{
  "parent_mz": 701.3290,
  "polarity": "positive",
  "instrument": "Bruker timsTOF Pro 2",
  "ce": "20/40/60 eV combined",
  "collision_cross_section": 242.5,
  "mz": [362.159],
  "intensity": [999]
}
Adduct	[2M+Na]+
Formula	C18H21N5O2
Fragments	362.159 C18H21N5NaO2+
